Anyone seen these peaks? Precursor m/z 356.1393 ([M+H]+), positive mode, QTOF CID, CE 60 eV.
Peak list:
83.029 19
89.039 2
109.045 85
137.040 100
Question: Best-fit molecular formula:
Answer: C17H17F4N3O
Question: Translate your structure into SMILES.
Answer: Cc1ccc(F)c(C(=O)N2CCCC(c3ncc(C(F)(F)F)[nH]3)C2)c1
